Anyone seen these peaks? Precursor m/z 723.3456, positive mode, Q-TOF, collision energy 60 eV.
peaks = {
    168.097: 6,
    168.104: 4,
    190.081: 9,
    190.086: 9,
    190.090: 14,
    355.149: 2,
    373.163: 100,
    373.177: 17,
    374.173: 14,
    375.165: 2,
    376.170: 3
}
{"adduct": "[2M+Na]+", "formula": "C17H26N4O2S", "smiles": "O=C(CN1CCCCCCC1=O)Nc1ncc(C2CCNCC2)s1"}
